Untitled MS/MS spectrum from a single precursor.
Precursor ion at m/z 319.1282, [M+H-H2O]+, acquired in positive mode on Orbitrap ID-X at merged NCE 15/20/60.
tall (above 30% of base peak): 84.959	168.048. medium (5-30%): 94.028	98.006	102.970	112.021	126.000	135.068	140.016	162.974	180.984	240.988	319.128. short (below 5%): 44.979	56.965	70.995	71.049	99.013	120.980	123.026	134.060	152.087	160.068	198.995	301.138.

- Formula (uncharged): C17H21FN2O2S
- Predicted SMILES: CC(O)(CNCc1cnc(C2CCCO2)s1)c1ccc(F)cc1
